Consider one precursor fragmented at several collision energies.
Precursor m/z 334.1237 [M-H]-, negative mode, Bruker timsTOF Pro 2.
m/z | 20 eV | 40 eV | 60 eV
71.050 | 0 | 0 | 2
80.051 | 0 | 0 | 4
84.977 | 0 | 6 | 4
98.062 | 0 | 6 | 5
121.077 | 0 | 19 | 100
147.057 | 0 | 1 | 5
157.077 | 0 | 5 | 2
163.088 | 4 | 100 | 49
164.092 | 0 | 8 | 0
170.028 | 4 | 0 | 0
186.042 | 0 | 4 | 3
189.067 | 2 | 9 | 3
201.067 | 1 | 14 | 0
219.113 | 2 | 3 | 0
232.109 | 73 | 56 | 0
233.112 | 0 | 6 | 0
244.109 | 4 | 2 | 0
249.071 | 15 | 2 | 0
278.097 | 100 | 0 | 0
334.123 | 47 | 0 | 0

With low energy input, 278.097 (C13H16N3O2S-) is the prominent product ion; with high energy input, 121.077 (C7H9N2-) is.
Q: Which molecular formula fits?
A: C16H21N3O3S
Q: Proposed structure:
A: CCC(=O)N1CSCC1C(=O)Nc1cc(NC(C)=O)ccc1C
